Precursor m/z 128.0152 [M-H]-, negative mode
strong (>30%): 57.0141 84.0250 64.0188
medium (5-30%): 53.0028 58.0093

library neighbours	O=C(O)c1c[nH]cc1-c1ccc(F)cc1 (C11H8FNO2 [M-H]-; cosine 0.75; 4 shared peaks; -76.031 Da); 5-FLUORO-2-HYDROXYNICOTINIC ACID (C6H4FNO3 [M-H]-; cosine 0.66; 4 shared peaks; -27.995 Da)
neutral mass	129.0226
formula	C5H4FNO2
fragments	84.0250 C4H3FN-; 64.0188 C4H2N-
neutral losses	CO2 (carbon dioxide) to 84.0250
smiles	O=C(O)c1cc(F)c[nH]1
instrument	Orbitrap ID-X
collision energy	NCE 60
